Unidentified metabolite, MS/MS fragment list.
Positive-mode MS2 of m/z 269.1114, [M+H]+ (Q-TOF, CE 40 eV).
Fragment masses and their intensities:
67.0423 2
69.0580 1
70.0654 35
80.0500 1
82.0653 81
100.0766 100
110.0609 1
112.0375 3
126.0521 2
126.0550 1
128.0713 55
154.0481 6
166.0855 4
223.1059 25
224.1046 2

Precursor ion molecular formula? C10H16F3N2O3+
What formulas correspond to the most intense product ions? 128.0713 C6H10NO2+; 100.0766 C5H10NO+; 82.0653 C5H8N+
What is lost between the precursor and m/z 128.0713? C4H6F3NO
Diagnostic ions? 70.0654 = pyrrolinium (proline/pyrrolidine immonium)
Give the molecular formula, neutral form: C10H15F3N2O3
Functional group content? carboxylic acid; amide; tertiary amine; pyrrolidine; trifluoromethyl
Any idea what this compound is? (2R)-1-{[methyl(2,2,2-trifluoroethyl)carbamoyl]methyl}pyrrolidine-2-carboxylic acid
Report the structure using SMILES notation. CN(CC(F)(F)F)C(=O)CN1CCCC1C(=O)O
